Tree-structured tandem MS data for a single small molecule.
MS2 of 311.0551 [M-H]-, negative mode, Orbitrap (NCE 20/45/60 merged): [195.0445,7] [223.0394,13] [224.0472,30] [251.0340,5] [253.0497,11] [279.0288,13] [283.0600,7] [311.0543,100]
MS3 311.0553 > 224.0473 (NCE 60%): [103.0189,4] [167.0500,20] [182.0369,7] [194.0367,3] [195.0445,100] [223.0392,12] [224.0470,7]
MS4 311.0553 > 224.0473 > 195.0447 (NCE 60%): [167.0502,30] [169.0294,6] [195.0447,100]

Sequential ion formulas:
C17H11O6- -(C3H3O3)-> C14H8O3- -(CHO)-> C13H7O2-
Elemental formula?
C17H12O6
What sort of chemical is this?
Anthracenecarboxylic acids and derivatives
NP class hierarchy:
Polyketides; Polycyclic aromatic polyketides
SMILES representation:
c1ccc(O)c2c1C(=O)c1cc(O)c(C(=O)OC)c(C)c1C2=O
Common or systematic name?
aloesaponarin I
Usual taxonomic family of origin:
Asphodelaceae
